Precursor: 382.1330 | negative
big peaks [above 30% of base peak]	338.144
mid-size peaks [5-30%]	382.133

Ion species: [M-H]-. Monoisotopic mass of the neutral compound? 383.1401. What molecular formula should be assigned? C21H22ClN3O2. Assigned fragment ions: 338.144 C20H21ClN3-. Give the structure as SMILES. O=C(O)c1ccc(CN2CCN(Cc3cc4ccccc4[nH]3)CC2)cc1Cl. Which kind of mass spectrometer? Bruker timsTOF Pro 2. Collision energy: 20 eV. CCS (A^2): 190.3.
